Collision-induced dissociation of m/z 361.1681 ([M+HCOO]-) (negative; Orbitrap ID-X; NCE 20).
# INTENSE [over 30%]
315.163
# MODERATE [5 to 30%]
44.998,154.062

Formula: C17H21FN4O
Fragments: 315.163 C17H20FN4O-
Smiles: N#Cc1cc(NC(=O)N2CCC(CN3CCCC3)C2)ccc1F
